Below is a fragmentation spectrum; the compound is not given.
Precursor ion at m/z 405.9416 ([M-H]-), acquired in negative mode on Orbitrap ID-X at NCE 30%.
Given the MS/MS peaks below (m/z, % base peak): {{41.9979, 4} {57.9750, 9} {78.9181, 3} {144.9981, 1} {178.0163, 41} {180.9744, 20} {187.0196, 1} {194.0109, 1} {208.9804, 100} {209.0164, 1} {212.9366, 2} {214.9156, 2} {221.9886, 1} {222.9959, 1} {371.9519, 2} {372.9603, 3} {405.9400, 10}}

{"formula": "C16H11BrClN3OS", "smiles": "O=C(CSc1n[nH]c(-c2ccccc2Cl)n1)c1ccc(Br)cc1"}
